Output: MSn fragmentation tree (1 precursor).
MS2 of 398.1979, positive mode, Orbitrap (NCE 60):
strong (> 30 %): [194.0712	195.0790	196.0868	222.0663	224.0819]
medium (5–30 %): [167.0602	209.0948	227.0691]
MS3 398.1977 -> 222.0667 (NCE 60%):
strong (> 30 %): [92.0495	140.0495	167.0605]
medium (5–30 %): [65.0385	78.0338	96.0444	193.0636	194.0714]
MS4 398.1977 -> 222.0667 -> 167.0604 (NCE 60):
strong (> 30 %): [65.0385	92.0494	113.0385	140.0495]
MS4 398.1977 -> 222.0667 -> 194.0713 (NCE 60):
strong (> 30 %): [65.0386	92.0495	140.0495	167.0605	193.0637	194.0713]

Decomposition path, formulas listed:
C24H24N5O+ -(C11H16N2)-> C13H8N3O+ -(C2HNO)-> C11H7N2+
C24H24N5O+ -(C11H16N2)-> C13H8N3O+ -(CO)-> C12H8N3+
1. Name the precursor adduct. [M+H]+
2. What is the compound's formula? C24H23N5O
3. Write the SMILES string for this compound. c1ccc2ncn(-c3ccc(C(=O)N4CCN(c5ccccc5C)CC4)cn3)c2c1
